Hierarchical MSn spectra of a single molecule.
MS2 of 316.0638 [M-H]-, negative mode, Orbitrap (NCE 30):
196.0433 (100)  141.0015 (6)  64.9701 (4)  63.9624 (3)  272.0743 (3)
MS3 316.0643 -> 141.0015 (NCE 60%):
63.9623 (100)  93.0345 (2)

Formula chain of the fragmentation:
C16H14NO4S- -(C10H9NO2)-> C6H5O2S-
Q: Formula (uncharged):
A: C16H15NO4S
Q: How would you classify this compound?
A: Organoheterocyclic compounds > Tetrahydroisoquinolines
Q: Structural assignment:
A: O=C(O)c1cccc(S(=O)(=O)N2CCc3ccccc3C2)c1
